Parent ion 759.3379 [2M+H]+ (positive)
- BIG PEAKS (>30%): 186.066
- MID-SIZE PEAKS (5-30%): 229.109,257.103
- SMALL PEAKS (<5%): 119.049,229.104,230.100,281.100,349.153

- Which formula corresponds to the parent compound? C20H21N5O3
- Which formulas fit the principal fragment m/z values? 257.103 C13H13N4O2+, 229.109 C12H13N4O+, 186.066 C10H8N3O+
- SMILES: COc1cccc(NC(=O)CN(C)C(=O)c2ccc(Cn3cncn3)cc2)c1
- Which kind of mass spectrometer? Bruker timsTOF Pro 2
- Collision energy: 60 eV
- Collision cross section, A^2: 260.9
